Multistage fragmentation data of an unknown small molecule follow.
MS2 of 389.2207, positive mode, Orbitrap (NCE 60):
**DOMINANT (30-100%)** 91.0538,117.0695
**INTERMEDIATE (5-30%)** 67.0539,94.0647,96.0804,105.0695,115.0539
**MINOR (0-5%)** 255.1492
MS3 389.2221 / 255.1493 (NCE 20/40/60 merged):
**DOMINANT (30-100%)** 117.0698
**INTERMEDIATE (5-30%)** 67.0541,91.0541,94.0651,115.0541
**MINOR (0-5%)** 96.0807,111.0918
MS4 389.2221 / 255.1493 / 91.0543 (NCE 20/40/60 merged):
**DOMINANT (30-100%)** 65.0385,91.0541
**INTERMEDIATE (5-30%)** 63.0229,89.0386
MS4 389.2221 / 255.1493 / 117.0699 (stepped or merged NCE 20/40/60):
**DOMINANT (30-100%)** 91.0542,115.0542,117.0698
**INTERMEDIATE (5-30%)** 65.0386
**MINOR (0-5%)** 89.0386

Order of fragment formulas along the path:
C25H29N2O2+, minus C9H10O gives C16H19N2O+, minus C9H12N2O gives C7H7+
C25H29N2O2+, minus C9H10O gives C16H19N2O+, minus C7H10N2O gives C9H9+
ADDUCT	[M+H]+
FORMULA	C25H28N2O2
SMILES	c1ccc(CC2COC(C3(C4=NC(Cc5ccccc5)CO4)CCCC3)=N2)cc1
